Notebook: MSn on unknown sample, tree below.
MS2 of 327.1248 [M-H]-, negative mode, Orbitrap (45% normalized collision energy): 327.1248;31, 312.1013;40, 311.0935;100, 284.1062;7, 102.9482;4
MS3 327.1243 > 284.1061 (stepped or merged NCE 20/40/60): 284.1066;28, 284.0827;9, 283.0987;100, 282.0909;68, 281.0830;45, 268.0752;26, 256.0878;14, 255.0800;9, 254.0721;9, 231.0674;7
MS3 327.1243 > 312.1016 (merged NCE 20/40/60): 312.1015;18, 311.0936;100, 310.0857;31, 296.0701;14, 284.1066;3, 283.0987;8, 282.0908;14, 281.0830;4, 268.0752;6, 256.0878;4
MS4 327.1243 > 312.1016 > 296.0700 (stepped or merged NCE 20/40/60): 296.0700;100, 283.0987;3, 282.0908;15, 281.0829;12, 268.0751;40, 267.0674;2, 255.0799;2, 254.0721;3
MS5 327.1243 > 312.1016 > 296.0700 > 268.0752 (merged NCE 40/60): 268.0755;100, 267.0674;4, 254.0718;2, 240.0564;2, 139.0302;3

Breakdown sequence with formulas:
C20H15N4O- -(CH3)-> C19H12N4O- -(CH4)-> C18H8N4O- -(CO)-> C17H8N4-
formula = C20H16N4O
smiles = COc1cccc(Nc2cc(C)c(C#N)c3nc4ccccc4n23)c1
